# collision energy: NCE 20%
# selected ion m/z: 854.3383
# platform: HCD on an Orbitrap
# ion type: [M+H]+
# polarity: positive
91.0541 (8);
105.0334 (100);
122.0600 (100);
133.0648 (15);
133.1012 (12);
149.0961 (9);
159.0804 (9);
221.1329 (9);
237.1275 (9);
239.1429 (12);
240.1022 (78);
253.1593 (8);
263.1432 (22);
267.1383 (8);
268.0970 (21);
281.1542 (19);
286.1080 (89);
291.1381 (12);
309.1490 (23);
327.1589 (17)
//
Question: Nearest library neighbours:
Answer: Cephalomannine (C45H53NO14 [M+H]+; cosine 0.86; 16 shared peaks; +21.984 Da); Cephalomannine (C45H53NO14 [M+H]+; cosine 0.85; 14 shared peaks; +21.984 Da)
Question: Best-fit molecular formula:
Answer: C47H51NO14
Question: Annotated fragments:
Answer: 286.1080 C16H16NO4+; 268.0970 C16H14NO3+; 240.1022 C15H14NO2+; 122.0600 C7H8NO+; 105.0334 C7H5O+
Question: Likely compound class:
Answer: Prenol lipids / Diterpenoids
Question: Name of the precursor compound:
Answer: 7-Epitaxol
Question: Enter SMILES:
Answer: CC(=O)OC1C(=O)C2(C)C(O)CC3OCC3(OC(C)=O)C2C(OC(=O)c2ccccc2)C2(O)CC(OC(=O)C(O)C(NC(=O)c3ccccc3)c3ccccc3)C(C)=C1C2(C)C
Question: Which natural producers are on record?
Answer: Taxus cuspidata, Taxus baccata, Taxus brevifolia, Taxus wallichiana, among others
